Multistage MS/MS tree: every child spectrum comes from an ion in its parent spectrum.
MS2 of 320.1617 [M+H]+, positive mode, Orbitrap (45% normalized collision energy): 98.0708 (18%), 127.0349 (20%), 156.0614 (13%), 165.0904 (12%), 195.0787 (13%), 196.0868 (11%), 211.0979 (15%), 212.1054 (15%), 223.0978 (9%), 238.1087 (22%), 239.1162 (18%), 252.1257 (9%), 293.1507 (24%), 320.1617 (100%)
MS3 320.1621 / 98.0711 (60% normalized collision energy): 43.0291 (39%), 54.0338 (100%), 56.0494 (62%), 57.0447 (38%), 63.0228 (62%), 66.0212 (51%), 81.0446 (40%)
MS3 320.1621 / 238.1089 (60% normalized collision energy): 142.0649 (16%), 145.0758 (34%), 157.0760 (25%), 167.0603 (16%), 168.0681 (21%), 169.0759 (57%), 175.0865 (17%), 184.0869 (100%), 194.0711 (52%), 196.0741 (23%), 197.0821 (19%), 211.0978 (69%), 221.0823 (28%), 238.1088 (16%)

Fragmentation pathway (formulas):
C17H18N7+, minus C13H10N4 gives C4H8N3+
Determine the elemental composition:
C17H17N7
Resolved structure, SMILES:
Cc1cc(N)n(-c2ncnc3c2cnn3-c2cccc(C)c2C)n1
